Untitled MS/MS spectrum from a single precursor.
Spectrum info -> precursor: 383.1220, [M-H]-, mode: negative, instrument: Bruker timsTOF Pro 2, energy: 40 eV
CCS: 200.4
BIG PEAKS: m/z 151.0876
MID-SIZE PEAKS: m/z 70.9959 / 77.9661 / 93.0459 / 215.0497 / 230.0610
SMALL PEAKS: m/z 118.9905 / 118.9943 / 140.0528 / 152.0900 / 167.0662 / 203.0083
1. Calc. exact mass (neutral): 384.1290
2. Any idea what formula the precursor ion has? C16H23N4O3S2-
3. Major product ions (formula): 215.0497 C8H11N2O3S-, 151.0876 C8H11N2O-, 77.9661 NO2S-
4. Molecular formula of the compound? C16H24N4O3S2
5. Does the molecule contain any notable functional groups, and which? sulfonamide, pyrazole, thiazole
6. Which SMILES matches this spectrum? CC(C)c1nc(CCNS(=O)(=O)c2cnn(C3CCOCC3)c2)cs1
